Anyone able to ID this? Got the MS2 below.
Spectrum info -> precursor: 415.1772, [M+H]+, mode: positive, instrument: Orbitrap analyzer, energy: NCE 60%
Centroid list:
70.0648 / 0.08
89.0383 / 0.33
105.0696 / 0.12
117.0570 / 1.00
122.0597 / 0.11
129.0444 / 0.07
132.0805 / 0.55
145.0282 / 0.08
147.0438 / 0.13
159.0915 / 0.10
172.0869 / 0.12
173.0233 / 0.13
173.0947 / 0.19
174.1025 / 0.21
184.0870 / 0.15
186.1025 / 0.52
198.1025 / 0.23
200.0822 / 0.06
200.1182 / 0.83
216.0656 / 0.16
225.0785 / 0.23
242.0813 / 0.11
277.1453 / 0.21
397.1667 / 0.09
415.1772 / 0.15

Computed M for [M+H]+: 415.1772 - 1.0073 = 414.1699
At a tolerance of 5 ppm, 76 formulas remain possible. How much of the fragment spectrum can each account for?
C17H28ClN6O2P -0.2 ppm, 100%
C21H23FN4O4 -1.0 ppm, 100%
C24H22N4O3 +1.8 ppm, 100%
Candidate C24H22N4O3 preferred (+1.8 ppm, RDBE 16); candidates such as C21H23FN4O4 achieve the same coverage only with more heteroatom kinds.
Reading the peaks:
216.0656 C12H10NO3+, loss of C12H13N3
200.1182 C12H14N3+, loss of C12H9NO3
198.1025 C12H12N3+, loss of C12H11NO3
186.1025 C11H12N3+, loss of C13H11NO3
174.1025 C10H12N3+, loss of C14H11NO3
173.0947 C10H11N3+, loss of C14H12NO3
89.0383 C7H5+, loss of C17H18N4O3
Match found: C24H22N4O3 / Cc1ccc(-n2ccnc2N2CCN(C(=O)c3cc(=O)c4ccccc4o3)CC2)cc1
